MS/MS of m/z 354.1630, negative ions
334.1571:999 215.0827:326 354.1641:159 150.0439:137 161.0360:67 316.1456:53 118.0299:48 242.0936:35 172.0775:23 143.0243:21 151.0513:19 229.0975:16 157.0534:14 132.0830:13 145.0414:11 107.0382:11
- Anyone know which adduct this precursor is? [M-H]-
- What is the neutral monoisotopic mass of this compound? 355.1696
- Candidate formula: C20H22FN3O2
- Which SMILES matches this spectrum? NC(=O)c1ccc(F)c(NC(=O)C2CCCN(Cc3ccccc3)C2)c1
- MS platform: Bruker timsTOF Pro 2
- Which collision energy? 20/40/60 eV combined
- Collision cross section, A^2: 194.3
